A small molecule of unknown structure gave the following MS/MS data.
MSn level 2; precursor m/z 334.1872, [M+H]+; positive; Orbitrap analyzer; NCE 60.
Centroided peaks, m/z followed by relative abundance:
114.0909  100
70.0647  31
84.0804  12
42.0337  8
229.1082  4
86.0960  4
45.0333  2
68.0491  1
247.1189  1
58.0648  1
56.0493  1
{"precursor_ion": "C16H24N5O3+", "fragments": "114.0909 C6H12NO+, 84.0804 C5H10N+, 70.0647 C4H8N+", "formula": "C16H23N5O3", "smiles": "Cc1cnc2c(c1NCCN1CCOCC1)c(=O)n(C)c(=O)n2C"}
